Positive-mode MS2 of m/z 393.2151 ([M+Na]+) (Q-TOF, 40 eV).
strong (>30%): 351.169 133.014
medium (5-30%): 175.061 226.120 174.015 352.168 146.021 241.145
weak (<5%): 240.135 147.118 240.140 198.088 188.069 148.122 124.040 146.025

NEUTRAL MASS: 370.2256
CANDIDATE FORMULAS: C22H30N2O3 (+0.6 ppm), C17H31ClN6O (+2.9 ppm), C12H31FN8O2S (-4.3 ppm); 42 CHNOPSFCl formulas within 10 ppm
FORMULA: C22H30N2O3
FRAGMENTS: 351.169 C19H24N2NaO3+, 175.061 C8H10NNaO2+, 133.014 C5H4NNaO2+
NEUTRAL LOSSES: C3H6 (propene) to 351.169
SMILES: CC(C)Oc1ncccc1OCC(=O)Nc1c(C(C)C)cccc1C(C)C
NAME: N-[2,6-bis(propan-2-yl)phenyl]-2-{[2-(propan-2-yloxy)pyridin-3-yl]oxy}acetamide
